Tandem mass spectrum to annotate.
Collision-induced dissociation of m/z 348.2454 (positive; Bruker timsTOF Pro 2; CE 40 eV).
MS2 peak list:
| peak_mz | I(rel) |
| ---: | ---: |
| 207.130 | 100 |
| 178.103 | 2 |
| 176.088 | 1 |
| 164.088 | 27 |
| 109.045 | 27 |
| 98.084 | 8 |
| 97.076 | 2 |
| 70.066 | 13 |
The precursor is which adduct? [M+H]+
What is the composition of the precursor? C20H31FN3O+
Looking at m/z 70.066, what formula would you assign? C4H8N+
Informative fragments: 109.045 = fluorobenzyl
Deduce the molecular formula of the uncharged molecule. C20H30FN3O
Translate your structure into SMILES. O=C(CCN1CCN(Cc2ccccc2F)CC1)NC1CCCCC1
